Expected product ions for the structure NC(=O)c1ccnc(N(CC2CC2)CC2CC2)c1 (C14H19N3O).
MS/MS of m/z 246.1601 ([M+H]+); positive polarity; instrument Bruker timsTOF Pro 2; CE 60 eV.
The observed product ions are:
121.0399:100 78.0339:95 162.0670:79 93.0454:47 105.0451:47 150.0668:42 117.0445:38 119.0600:30 66.0342:26 133.0392:22 118.0517:20 138.0663:17 131.0601:15 80.0497:13 132.0684:13 95.0600:13 77.0388:12 146.0728:8 174.0660:8
